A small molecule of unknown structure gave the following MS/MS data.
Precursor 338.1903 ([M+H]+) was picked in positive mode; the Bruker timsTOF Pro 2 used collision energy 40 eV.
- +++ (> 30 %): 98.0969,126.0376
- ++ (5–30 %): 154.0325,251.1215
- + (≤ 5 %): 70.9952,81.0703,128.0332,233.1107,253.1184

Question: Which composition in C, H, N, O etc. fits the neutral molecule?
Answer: C17H27N3O2S
Question: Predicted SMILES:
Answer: CCCNC(=O)C1(NC(=O)Cc2csc(CC)n2)CCCCC1
